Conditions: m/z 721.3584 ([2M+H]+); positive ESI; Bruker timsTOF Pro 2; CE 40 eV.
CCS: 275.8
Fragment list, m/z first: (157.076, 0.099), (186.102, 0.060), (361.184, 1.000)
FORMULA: C19H22F2N4O
FRAGMENTS: 361.184 C19H23F2N4O+; 186.102 C11H12N3+; 157.076 C10H9N2+
SMILES: O=C(NC1CCC(C(F)F)CC1)N1Cc2cnn(-c3ccccc3)c2C1
NAME: N-[4-(difluoromethyl)cyclohexyl]-1-phenyl-1H,4H,5H,6H-pyrrolo[3,4-c]pyrazole-5-carboxamide
